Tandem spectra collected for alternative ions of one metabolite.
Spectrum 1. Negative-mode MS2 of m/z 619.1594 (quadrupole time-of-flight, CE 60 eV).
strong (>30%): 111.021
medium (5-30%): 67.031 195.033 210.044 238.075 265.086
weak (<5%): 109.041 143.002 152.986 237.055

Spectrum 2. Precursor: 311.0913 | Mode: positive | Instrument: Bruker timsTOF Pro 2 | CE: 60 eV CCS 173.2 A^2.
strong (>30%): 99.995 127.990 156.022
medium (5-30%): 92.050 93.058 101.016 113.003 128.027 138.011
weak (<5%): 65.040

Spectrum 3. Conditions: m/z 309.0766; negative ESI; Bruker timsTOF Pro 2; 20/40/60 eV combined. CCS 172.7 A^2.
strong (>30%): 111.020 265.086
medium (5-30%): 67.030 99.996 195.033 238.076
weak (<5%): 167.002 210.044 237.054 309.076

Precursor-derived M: 310.0833 from 619.1594 as [2M-H]-, 310.0840 from 311.0913 as [M+H]+, 310.0839 from 309.0766 as [M-H]-.
- Molecular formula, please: C13H15ClN4O3
- Assign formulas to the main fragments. from the [M-H]- precursor, 265.086 C12H14ClN4O-; 111.020 C4H3N2O2-; 99.996 C4H3ClN-; 67.030 C3H3N2-
- Deduced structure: C(Cn1cnc(C(=O)O)c1)NC(=O)c1cc(Cl)cn1CC
